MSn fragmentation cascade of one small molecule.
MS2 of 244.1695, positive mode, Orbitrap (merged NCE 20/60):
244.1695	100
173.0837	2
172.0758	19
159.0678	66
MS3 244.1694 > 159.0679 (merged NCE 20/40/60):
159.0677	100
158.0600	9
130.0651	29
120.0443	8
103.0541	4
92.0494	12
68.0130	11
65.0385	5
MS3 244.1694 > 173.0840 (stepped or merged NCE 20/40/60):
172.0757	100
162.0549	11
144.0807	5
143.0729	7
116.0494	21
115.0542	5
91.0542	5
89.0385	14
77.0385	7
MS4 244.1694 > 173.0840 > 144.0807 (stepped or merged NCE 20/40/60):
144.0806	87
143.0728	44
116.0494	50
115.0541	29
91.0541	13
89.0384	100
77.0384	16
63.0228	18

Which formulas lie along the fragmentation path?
C16H22NO+ -(C6H13)-> C10H9NO+
C16H22NO+ -(C5H11)-> C11H11NO+ -(CHO)-> C10H10N+
Anyone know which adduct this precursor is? [M+H]+
Determine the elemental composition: C16H21NO
Give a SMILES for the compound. CCCCCCCc1cc(=O)c2ccccc2[nH]1
Record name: 2-heptylquinolin-4(1H)-one
